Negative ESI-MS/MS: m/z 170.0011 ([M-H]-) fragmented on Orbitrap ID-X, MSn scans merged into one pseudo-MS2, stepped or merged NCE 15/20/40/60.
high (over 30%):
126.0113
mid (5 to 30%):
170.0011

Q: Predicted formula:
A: C7H6ClNO2
Q: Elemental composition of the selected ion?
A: C7H5ClNO2-
Q: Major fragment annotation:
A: 126.0113 C6H5ClN-
Q: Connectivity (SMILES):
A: Cc1c(Cl)cncc1C(=O)O
Q: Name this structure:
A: 5-Chloro-4-methylnicotinic acid
